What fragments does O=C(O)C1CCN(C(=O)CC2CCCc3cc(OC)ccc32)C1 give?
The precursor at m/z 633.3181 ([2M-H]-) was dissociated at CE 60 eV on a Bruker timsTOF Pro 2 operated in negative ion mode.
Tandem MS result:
114.057 : 1.00 "C5H8NO2-"
159.080 : 0.04 "C11H11O-"
218.118 : 0.48 "C13H16NO2-"
272.166 : 0.48 "C17H22NO2-"
316.156 : 0.22 "C18H22NO4-"
CCS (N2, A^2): 245.5
